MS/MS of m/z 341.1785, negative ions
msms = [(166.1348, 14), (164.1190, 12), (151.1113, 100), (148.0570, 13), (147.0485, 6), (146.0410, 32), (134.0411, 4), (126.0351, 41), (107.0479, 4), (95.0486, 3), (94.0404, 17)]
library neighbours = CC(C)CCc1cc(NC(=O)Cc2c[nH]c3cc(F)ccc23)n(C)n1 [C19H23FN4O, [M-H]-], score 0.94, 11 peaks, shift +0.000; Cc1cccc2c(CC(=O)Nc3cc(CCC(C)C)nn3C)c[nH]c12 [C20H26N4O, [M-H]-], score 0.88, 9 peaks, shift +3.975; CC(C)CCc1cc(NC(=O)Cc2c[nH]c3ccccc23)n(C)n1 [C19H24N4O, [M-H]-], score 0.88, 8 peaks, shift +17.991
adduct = [M-H]-
neutral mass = 342.1856
formula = C19H23FN4O
rdbe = 10
groups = amide, benzene ring, indole, pyrazole, aryl fluoride
smiles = CC(C)CCc1cc(NC(=O)Cc2c[nH]c3ccc(F)cc23)n(C)n1
instrument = Bruker timsTOF Pro 2
collision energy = 60 eV
ccs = 203.2
